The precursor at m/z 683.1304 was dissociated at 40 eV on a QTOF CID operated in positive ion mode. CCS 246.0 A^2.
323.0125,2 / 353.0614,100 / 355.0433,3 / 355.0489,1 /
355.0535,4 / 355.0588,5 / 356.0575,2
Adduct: [2M+Na]+
Formula: C13H18N2O4S2
Precursor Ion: C26H36N4NaO8S4+
